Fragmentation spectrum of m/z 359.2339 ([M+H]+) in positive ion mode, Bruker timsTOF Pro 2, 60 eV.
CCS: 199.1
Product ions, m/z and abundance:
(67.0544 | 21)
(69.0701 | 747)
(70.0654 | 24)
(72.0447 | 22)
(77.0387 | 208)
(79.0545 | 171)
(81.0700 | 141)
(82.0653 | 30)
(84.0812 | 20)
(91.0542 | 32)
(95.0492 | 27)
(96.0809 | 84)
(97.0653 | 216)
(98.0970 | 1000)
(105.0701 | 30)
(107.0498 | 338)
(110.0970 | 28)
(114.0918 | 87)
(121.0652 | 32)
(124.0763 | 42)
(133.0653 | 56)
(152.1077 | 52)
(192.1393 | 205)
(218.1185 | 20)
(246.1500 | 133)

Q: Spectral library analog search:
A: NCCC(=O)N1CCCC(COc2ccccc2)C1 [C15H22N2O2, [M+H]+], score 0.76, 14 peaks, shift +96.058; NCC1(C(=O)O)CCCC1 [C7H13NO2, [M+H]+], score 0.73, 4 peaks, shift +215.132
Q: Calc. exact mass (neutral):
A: 358.2256
Q: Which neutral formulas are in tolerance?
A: C12H32FN6O3P (+2.4 ppm), C21H30N2O3 (+2.7 ppm), C16H30F4N2O2 (+6.4 ppm); 28 CHNOPSFCl formulas within 10 ppm
Q: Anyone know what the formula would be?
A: C21H30N2O3
Q: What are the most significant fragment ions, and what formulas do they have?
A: 192.1393 C12H18NO+; 107.0498 C7H7O+; 98.0970 C6H12N+; 97.0653 C6H9O+; 81.0700 C6H9+; 79.0545 C6H7+; 77.0387 C6H5+; 69.0701 C5H9+
Q: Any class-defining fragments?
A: 77.0387 = phenyl
Q: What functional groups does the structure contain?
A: amide; benzene ring; piperidine
Q: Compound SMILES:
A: O=C(NCCC(=O)N1CCC(COc2ccccc2)CC1)C1CCCC1
Q: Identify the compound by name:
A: N-{3-oxo-3-[4-(phenoxymethyl)piperidin-1-yl]propyl}cyclopentanecarboxamide
